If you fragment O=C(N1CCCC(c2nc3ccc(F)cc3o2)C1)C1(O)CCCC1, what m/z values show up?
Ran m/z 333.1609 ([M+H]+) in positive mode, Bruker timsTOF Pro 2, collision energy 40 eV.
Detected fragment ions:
67.054 150
84.080 30
85.065 115
95.049 999
150.035 98
164.051 79
178.067 77
192.083 918
202.067 25
204.083 368
221.109 513
230.062 36
247.089 178
287.156 114
Ion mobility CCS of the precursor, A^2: 173.5
